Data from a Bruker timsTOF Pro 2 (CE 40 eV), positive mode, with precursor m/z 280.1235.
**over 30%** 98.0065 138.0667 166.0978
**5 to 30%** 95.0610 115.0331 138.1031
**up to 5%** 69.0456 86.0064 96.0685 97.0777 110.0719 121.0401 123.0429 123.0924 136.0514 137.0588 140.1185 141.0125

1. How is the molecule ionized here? [M+H]+
2. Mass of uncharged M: 279.1154
3. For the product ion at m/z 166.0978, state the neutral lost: C4H6N2S
4. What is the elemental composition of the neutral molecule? C12H17N5OS
5. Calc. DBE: 7
6. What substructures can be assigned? urea; pyrazole; thiazole
7. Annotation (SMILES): CCn1nc(C)c(NC(=O)NCc2nccs2)c1C
8. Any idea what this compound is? 3-(1-ethyl-3,5-dimethyl-1H-pyrazol-4-yl)-1-[(1,3-thiazol-2-yl)methyl]urea
